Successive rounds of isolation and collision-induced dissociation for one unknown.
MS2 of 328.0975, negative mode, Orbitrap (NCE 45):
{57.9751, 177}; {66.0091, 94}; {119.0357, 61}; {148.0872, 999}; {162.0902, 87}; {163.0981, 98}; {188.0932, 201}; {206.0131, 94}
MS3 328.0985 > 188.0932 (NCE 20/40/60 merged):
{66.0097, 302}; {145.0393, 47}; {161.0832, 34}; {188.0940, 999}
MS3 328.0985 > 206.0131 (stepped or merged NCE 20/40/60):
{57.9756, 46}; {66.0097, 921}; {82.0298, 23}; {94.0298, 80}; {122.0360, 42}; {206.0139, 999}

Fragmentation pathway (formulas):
C14H14N7OS- -(C7H10N2)-> C7H4N5OS-
{"adduct": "[M-H]-", "formula": "C14H15N7OS", "smiles": "Cc1cc(-c2nn3c(-c4cc(CC(C)C)[nH]n4)nnc3s2)no1"}
